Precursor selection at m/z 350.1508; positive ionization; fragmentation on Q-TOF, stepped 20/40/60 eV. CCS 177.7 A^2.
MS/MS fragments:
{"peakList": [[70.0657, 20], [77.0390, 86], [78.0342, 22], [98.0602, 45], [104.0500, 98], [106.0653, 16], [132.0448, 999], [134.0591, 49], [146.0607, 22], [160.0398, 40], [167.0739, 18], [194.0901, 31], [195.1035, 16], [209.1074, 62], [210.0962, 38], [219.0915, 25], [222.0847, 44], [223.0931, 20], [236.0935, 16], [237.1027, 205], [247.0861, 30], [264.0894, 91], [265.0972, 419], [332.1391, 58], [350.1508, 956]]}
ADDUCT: [M+H]+
FORMULA: C20H19N3O3
SMILES: Cc1ccc2oc(C(=O)Nc3cccc(CN4CCCC4=O)c3)cc2n1
